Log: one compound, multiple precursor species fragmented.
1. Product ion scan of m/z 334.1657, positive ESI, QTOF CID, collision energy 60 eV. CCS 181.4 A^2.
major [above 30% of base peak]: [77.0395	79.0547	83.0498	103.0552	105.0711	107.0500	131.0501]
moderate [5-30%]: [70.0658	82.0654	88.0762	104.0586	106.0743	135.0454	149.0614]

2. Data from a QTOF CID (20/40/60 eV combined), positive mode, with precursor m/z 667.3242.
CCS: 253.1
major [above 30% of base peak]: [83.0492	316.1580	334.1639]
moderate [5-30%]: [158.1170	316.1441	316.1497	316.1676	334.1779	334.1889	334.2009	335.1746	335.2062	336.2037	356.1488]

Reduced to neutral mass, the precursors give 333.1584 from 334.1657 as [M+H]+; 333.1585 from 667.3242 as [2M+H]+.
From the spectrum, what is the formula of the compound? C18H23NO5. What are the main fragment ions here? from the [2M+H]+ precursor, 334.1639 C18H24NO5+, 158.1170 C8H16NO2+, 83.0492 C5H7O+. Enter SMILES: CC1CN(C(=O)CCc2ccc(C(=O)O)cc2)CC2(CCOC2)O1. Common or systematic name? 4-(3-{7-methyl-2,6-dioxa-9-azaspiro[4.5]decan-9-yl}-3-oxopropyl)benzoic acid.
